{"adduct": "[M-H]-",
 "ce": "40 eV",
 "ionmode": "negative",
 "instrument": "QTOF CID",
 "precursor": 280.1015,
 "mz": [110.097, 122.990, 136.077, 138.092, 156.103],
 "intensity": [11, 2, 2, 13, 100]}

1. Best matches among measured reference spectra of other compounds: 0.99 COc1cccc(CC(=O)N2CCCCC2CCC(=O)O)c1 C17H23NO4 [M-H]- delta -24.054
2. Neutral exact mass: 281.1086
3. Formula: C14H19NO3S
4. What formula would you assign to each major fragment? 156.103 C8H14NO2-; 138.092 C8H12NO-; 110.097 C7H12N-
5. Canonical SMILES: O=C(O)CCC1CCCCN1C(=O)Cc1ccsc1
